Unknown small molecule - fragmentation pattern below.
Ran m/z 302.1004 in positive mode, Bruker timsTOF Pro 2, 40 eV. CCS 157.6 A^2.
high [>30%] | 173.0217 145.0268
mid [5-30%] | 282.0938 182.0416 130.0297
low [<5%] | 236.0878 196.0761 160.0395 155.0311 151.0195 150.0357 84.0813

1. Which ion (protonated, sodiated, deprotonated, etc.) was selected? [M+H]+
2. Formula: C14H14F3NO3
3. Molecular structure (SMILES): c1cccc(C(=O)N2CCC(C)(C(=O)O)C2)c1C(F)(F)F
